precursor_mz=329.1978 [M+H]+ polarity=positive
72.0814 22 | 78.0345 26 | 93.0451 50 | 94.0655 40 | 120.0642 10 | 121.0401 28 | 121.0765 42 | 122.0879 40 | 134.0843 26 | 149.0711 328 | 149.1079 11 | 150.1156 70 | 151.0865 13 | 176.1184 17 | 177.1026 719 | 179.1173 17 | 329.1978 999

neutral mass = 328.1899
candidate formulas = C18H24N4O2 (+1.8 ppm), C13H25ClN8 (+4.4 ppm), C12H26F2N4O4 (-5.1 ppm), C15H28N4O2S (-8.5 ppm), C15H25F5N2 (-10.0 ppm); 29 CHNOPSFCl formulas within 10 ppm
formula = C18H24N4O2
precursor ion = C18H25N4O2+
fragments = 177.1026 C10H13N2O+; 150.1156 C9H14N2+; 149.0711 C8H9N2O+; 121.0765 C7H9N2+; 94.0655 C6H8N+; 93.0451 C5H5N2+
smiles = CCN(CC)c1ccc(C(=O)N2CCCC2c2cc(C)no2)cn1
instrument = Bruker timsTOF Pro 2
collision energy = 20/40/60 eV combined
ccs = 179.4
